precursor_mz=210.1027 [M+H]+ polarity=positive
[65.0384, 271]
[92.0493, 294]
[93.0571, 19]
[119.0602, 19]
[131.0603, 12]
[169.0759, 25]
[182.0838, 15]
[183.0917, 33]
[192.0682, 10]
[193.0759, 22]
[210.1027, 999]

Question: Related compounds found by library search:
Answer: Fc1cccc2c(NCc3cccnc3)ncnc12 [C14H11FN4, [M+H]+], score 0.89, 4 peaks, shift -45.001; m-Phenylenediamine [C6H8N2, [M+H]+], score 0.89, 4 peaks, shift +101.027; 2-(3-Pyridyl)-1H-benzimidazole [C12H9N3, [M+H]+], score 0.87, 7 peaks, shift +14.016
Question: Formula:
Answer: C13H11N3
Question: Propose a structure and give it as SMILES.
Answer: c1cccc2[nH]c(-c3ccccc3N)nc12
Question: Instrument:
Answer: Orbitrap ID-X
Question: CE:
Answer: stepped or merged NCE 20/30/60
